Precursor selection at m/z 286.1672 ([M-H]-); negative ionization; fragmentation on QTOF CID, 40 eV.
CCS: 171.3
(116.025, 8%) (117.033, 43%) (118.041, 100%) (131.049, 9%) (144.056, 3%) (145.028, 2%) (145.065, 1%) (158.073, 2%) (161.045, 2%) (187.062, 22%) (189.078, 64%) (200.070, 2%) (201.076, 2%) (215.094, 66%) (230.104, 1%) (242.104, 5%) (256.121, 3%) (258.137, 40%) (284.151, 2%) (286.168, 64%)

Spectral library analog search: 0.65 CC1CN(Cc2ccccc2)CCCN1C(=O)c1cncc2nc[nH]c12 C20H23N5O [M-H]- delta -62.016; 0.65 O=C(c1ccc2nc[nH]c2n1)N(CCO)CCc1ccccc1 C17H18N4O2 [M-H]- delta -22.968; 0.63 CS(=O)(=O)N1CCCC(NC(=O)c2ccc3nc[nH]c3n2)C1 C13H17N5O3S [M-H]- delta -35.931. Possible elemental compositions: C15H21N5O (-0.5 ppm), C14H25NO5 (+4.2 ppm), C9H23F2N5O3 (-8.4 ppm); 10 CHNOPSFCl formulas within 10 ppm. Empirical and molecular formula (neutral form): C15H21N5O. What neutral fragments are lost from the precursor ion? C2H4 (ethylene) to 258.137. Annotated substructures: amide; tertiary amine; pyridine; pyrrolidine; imidazole. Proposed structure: CCN1CCC(N(CC)C(=O)c2cncc3nc[nH]c23)C1.
